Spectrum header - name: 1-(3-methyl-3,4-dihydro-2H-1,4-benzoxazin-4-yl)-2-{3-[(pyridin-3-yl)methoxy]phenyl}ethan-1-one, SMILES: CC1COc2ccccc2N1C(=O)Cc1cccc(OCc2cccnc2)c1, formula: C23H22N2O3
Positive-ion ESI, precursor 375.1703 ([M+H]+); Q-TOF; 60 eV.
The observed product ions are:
strong (>30%): 92.0500 [C6H6N+] 93.0579 [C6H7N+]
medium (5-30%): 108.0450 [C6H6NO+] 134.0607 [C8H8NO+] 150.0921 [C9H12NO+] 154.0657 [C11H8N+] 155.0731 [C11H9N+] 168.0815 [C12H10N+] 170.0969 [C12H12N+] 181.0892 [C13H11N+] 196.0762 [C13H10NO+] 197.0840 [C13H11NO+]
Ion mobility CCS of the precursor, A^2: 179.1
